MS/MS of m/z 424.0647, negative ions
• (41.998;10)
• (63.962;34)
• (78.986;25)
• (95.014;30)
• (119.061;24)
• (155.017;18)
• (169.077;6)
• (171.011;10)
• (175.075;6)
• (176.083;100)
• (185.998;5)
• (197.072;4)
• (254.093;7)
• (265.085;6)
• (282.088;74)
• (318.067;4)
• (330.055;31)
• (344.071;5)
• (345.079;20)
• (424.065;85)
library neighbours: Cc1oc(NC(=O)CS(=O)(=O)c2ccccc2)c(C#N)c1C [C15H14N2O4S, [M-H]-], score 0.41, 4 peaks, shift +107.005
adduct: [M-H]-
neutral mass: 425.0715
formula: C17H19N3O6S2
smiles: COc1ccc(S(C)(=O)=O)cc1S(=O)(=O)Nc1ccc2c(c1)CN(C)C(=O)N2
instrument: Orbitrap ID-X, MSn scans merged into one pseudo-MS2
collision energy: NCE 20/40/45/60 merged
